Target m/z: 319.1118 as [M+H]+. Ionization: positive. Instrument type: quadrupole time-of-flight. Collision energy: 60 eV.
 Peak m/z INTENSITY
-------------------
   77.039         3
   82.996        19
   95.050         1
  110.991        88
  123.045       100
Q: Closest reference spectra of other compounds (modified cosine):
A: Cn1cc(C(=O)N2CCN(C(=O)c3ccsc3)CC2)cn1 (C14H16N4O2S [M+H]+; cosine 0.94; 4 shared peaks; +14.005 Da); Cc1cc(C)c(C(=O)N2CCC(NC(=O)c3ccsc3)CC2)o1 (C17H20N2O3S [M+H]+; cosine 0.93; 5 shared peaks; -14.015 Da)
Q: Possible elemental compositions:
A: C9H18N8OS2 (+0.1 ppm), C16H16ClFN4 (-0.7 ppm), C16H18N2O3S (+2.2 ppm), C9H15FN8O2S (+7.1 ppm); 66 CHNOPSFCl formulas within 10 ppm
Q: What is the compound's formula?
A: C16H18N2O3S
Q: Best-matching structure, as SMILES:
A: c1(C(=O)N2CCN(C(=O)c3ccsc3)CC2)oc(C)cc1C
